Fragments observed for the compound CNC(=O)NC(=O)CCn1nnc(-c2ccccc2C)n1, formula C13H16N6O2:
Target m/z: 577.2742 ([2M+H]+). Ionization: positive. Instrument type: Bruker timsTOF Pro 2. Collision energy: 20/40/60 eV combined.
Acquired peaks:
289.140:69[C13H17N6O2+] 258.100:100[C12H12N5O2+] 230.094:4 204.116:3 188.083:6 145.076:19 129.067:55[C5H9N2O2+] 118.065:4 113.108:6 98.024:8[C4H4NO2+]
Collision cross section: 223.3
